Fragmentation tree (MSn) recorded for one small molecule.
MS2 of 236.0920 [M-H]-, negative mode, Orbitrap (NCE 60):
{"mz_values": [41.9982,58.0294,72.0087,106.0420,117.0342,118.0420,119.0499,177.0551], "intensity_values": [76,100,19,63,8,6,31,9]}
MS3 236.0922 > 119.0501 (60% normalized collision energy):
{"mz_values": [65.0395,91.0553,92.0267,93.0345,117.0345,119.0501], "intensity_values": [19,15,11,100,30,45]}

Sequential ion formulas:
C12H14NO4- -(C4H7NO3)-> C8H7O-
Question: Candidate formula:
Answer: C12H15NO4
Question: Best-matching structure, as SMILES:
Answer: COc1ccc(CC(NC(C)=O)C(=O)O)cc1
Question: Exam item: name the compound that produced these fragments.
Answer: 2-acetamido-3-(4-methoxyphenyl)propanoic Acid
